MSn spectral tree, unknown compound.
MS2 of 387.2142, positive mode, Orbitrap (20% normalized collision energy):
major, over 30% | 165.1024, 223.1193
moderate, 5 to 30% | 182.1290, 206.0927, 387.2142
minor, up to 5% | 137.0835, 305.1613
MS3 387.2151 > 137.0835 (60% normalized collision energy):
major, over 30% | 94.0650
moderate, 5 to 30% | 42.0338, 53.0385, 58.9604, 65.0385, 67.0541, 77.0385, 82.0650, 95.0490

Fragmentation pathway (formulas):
C19H27N6O3+ -(C11H16N5O2)-> C8H11NO+
What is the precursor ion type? [M+H]+. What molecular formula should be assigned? C19H26N6O3. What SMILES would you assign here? Cn1cc(C2OCCCC2NC(=O)Nc2ccc(N3CCOCC3)nc2)cn1.
